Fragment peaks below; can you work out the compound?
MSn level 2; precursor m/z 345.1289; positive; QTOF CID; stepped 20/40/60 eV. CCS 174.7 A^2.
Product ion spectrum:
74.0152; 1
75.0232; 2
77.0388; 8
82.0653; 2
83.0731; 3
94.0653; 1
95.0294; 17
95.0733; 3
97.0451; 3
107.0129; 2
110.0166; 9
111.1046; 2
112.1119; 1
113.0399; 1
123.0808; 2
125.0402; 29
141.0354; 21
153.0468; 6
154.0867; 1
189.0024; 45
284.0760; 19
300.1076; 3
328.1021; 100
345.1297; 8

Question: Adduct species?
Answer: [M+H]+
Question: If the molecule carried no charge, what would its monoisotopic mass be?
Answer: 344.1206
Question: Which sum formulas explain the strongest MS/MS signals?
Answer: 328.1021 C15H19FNO4S+; 300.1076 C14H19FNO3S+; 284.0760 C13H15FNO3S+; 189.0024 C7H6FO3S+; 125.0402 C7H6FO+; 110.0166 C6H3FO+; 95.0294 C6H4F+; 77.0388 C6H5+
Question: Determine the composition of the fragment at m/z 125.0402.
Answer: C7H6FO+
Question: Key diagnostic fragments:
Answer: 77.0388 = phenyl
Question: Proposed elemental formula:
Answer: C15H21FN2O4S
Question: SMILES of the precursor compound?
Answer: COc1ccc(S(=O)(=O)N2CCCC(CC(N)=O)CC2)cc1F
